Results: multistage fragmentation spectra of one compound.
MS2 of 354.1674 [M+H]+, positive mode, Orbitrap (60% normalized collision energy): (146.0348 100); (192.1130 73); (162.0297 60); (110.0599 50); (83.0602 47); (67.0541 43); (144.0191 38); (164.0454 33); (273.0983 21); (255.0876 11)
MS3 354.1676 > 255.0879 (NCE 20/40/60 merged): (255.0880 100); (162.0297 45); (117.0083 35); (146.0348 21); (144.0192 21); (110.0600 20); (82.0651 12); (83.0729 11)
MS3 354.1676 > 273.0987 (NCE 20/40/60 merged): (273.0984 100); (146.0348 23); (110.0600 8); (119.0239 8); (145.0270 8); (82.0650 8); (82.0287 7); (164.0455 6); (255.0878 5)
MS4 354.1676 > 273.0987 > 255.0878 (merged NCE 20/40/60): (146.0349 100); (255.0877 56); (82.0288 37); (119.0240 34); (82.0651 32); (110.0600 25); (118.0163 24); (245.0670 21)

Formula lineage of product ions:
C17H20N7O2+ -(C4H9N3)-> C13H11N4O2+
1. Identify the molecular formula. C17H19N7O2
2. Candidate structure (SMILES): Cc1cnn(C2CCCN(C(=O)c3ccnc4c(C(N)=O)cnn34)C2)c1
